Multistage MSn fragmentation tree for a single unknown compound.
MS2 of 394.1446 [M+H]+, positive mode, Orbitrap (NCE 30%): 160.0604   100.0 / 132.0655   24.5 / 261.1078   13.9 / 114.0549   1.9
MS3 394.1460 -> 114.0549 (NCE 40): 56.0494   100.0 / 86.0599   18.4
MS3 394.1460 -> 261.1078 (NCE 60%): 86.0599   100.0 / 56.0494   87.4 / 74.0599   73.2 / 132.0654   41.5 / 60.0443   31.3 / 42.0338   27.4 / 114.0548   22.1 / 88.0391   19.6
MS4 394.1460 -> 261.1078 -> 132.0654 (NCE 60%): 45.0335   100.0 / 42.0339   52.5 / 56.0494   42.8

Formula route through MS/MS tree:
C14H24N3O10+ -(C9H16N2O8)-> C5H8NO2+
C14H24N3O10+ -(C4H7NO4)-> C10H17N2O6+ -(C5H7NO3)-> C5H10NO3+
What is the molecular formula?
C14H23N3O10
Name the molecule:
Pentetic acid
Annotated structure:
O=C(O)CN(CCN(CC(=O)O)CC(=O)O)CCN(CC(=O)O)CC(=O)O
